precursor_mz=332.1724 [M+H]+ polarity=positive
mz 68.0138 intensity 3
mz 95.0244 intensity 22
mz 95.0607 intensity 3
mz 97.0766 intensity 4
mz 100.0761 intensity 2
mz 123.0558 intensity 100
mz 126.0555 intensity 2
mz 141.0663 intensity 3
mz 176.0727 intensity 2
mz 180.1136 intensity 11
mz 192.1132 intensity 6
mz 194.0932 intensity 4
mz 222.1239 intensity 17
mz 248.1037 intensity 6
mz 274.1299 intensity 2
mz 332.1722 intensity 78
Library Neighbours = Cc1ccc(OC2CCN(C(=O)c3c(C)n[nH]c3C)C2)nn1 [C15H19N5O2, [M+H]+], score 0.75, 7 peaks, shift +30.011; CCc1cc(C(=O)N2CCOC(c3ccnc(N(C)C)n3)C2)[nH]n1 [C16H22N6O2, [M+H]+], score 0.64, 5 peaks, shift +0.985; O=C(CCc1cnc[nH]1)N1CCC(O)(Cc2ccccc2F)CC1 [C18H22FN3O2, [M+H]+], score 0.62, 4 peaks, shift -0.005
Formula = C16H21N5O3
Fragments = 222.1239 C11H16N3O2+, 123.0558 C6H7N2O+, 95.0244 C4H3N2O+
Rdbe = 9
Smiles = CCn1ccnc1C(=O)N1CC(C)OC(c2nc(C3CC3)no2)C1
Instrument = Bruker timsTOF Pro 2
Collision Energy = stepped 20/40/60 eV
Ccs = 173.8
